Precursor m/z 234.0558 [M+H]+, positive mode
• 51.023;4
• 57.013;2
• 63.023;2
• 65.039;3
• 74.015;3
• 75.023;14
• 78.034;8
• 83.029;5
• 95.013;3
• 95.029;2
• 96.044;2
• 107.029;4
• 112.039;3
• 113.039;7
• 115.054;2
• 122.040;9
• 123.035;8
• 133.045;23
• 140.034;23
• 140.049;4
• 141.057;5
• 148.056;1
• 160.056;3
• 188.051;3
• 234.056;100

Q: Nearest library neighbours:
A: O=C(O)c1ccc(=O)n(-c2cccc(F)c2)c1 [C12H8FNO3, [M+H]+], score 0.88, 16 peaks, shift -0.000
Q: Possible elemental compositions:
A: C12H8FNO3 (-1.3 ppm), C15H7NO2 (+3.6 ppm), C7H8F5NO2 (+4.3 ppm), C5H14ClFN3O2P (-4.7 ppm); 9 CHNOPSFCl formulas within 5 ppm
Q: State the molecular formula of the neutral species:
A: C12H8FNO3
Q: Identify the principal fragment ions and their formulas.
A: 140.034 C6H6NO3+; 78.034 C5H4N+; 75.023 C6H3+
Q: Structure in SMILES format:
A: c1cc(-n2cc(C(=O)O)ccc2=O)ccc1F
Q: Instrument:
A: Orbitrap ID-X, MSn scans merged into one pseudo-MS2
Q: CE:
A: NCE 20/40/45/60 merged
